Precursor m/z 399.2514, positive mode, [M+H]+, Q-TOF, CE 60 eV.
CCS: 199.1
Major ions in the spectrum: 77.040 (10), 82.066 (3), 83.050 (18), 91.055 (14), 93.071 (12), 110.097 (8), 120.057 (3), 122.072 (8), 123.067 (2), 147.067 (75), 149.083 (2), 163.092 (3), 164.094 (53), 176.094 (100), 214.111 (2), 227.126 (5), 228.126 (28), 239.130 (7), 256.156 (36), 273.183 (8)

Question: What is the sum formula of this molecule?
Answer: C21H30N6O2
Question: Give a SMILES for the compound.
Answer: Cc1nc(N2CCC3(NC(=O)CC4CCOCC4)CCCC23)c2cnn(C)c2n1
